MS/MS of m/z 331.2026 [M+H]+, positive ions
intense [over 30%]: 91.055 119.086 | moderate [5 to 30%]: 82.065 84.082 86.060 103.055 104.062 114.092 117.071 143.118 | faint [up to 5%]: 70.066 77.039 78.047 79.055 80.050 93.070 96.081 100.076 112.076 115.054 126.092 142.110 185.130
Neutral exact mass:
330.1943
Formula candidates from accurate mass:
C10H28FN6O3P (+2.6 ppm), C19H26N2O3 (+3.0 ppm), C13H28F2N2O5 (-4.0 ppm); 25 CHNOPSFCl formulas within 10 ppm
Deduce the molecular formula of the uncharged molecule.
C19H26N2O3
Which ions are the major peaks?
119.086 C9H11+, 117.071 C9H9+, 114.092 C6H12NO+, 104.062 C8H8+, 103.055 C8H7+, 91.055 C7H7+, 86.060 C4H8NO+, 82.065 C5H8N+
Which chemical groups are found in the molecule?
amide, benzene ring, piperidine, morpholine
SMILES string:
CC(=O)N1CCOC2CCN(C(=O)Cc3cc(C)ccc3C)CC21
Proper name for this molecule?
1-{4-acetyl-octahydro-2H-pyrido[4,3-b][1,4]oxazin-6-yl}-2-(2,5-dimethylphenyl)ethan-1-one
Instrument:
Bruker timsTOF Pro 2
Which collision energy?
60 eV
CCS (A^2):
179.7
